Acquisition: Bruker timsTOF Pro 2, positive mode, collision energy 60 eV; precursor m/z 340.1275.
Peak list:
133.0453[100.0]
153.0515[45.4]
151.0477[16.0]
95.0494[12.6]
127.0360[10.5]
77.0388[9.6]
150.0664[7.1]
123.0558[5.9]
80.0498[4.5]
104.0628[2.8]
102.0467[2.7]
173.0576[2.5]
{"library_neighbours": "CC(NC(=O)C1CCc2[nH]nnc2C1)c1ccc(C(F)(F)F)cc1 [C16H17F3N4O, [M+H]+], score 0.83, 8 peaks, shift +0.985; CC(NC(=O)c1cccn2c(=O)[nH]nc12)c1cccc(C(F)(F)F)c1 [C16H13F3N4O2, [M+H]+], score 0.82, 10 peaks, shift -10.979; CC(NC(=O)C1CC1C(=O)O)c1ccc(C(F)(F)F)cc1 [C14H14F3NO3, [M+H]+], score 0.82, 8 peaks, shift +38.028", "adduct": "[M+H]+", "candidate_formulas": "C8H18ClF4N7O (+1.4 ppm), C12H22ClN3O6 (+1.5 ppm), C16H16F3N3O2 (+2.2 ppm), C11H17ClF3N7 (+4.8 ppm), C11H17N9O2S (-7.0 ppm); 64 CHNOPSFCl formulas within 10 ppm", "formula": "C16H16F3N3O2", "fragments": "153.0515 C9H7F2+, 133.0453 C9H6F+, 127.0360 C7H5F2+", "diagnostic_ions": "77.0388 = phenyl", "smiles": "Cc1n[nH]c(=O)c(C(=O)NCCc2ccc(C(F)(F)F)cc2)c1C", "name": "5,6-dimethyl-3-oxo-N-{2-[4-(trifluoromethyl)phenyl]ethyl}-2,3-dihydropyridazine-4-carboxamide"}
